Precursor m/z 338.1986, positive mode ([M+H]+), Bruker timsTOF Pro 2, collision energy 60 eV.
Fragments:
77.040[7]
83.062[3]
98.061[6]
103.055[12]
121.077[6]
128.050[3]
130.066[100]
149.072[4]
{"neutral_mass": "337.1903", "precursor_ion": "C19H24N5O+", "fragments": "149.072 C8H9N2O+, 130.066 C9H8N+, 121.077 C7H9N2+, 98.061 C5H8NO+, 77.040 C6H5+", "diagnostic_ions": "77.040 = phenyl", "formula": "C19H23N5O", "rdbe": "11", "groups": "lactam, secondary amine, benzene ring, indole, imidazole", "smiles": "c1cc(CNCC2CC(=O)N(C)C2c2nccn2C)c2[nH]ccc2c1"}
